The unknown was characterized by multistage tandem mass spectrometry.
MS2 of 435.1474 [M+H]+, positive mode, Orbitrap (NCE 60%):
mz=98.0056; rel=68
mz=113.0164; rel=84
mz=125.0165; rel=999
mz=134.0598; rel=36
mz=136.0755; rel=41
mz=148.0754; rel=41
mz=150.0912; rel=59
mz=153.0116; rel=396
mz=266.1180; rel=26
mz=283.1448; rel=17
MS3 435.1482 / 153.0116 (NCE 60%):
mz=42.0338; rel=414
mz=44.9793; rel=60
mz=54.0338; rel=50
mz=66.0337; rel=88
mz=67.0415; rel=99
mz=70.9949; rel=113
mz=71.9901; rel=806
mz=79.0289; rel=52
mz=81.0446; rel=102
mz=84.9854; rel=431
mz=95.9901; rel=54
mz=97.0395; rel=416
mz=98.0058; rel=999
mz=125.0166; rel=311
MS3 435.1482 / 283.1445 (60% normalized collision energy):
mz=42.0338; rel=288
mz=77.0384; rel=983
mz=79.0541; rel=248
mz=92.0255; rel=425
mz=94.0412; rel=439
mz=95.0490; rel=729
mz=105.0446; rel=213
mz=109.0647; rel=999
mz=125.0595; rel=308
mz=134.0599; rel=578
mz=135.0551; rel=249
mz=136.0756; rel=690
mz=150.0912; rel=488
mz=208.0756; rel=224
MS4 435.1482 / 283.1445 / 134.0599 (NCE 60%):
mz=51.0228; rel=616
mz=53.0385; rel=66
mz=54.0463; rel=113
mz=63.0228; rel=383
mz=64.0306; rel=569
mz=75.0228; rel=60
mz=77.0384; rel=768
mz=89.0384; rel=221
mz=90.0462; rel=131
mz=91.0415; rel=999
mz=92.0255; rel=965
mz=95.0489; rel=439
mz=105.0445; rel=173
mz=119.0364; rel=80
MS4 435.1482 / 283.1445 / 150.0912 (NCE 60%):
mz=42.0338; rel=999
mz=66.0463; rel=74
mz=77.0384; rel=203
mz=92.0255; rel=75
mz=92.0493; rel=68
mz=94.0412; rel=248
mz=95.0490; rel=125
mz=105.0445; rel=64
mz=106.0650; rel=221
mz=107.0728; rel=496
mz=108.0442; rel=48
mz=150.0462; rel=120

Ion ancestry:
C23H23N4O3S+, minus C17H18N2O2 gives C6H5N2OS+
C23H23N4O3S+, minus C6H4N2OS gives C17H19N2O2+, minus C9H11NO gives C8H8NO+
C23H23N4O3S+, minus C6H4N2OS gives C17H19N2O2+, minus C8H7NO gives C9H12NO+
{"formula": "C23H22N4O3S", "smiles": "COc1ccc(C2=NN(C(=O)CSc3ncccn3)C(c3ccc(OC)cc3)C2)cc1"}
